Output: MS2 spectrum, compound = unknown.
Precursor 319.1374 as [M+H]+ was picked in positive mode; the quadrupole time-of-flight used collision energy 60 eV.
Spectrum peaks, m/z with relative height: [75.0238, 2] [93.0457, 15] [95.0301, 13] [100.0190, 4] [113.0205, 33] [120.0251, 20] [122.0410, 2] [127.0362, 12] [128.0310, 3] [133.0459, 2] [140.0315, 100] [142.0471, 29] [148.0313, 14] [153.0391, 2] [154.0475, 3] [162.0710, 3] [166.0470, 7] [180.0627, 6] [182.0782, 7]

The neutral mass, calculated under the [M+H]+ assumption, is 319.1374 - 1.0073 = 318.1301 Da.
47 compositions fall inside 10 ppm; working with C16H16F2N4O (+2.8 ppm; RDBE 10).
Product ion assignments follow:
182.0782 C10H10F2N+, loss of C6H7N3O
180.0627 C10H8F2N+, loss of C6H9N3O
166.0470 C9H6F2N+, loss of C7H11N3O
142.0471 C7H6F2N+, loss of C9H11N3O
140.0315 C7H4F2N+, loss of C9H13N3O
127.0362 C7H5F2+, loss of C9H12N4O
113.0205 C6H3F2+, loss of C10H14N4O
Structure: Cc1cnc(C(=O)NC2CCN(c3ccc(F)cc3F)C2)cn1 (C16H16F2N4O).
Why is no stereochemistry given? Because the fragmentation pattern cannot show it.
